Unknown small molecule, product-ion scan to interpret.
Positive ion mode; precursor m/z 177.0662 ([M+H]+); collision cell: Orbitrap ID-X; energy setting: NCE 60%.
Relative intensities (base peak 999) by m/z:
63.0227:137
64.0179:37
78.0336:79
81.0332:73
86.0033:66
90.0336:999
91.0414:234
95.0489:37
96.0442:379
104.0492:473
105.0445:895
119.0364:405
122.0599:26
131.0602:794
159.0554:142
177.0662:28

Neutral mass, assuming [M+H]+: 177.0662 - 1.0073 = 176.0589 Da.
Against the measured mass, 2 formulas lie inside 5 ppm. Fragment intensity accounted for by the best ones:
C9H8N2O2 +2.0 ppm, 99%
C6H9FN2O3 -4.5 ppm, 12%
Unlike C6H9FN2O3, C9H8N2O2 can explain m/z 131.0602, namely as C8H7N2+.
Result: C9H8N2O2 explains the most MS/MS signal at +2.0 ppm, RDBE 7.
Interpreting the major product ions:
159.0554 C9H7N2O+, loss of water (H2O)
131.0602 C8H7N2+, loss of formic acid (or H2O + CO) (CH2O2)
The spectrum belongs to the C9H8N2O2 compound OC(=O)c1nc(C)n2ccccc12.
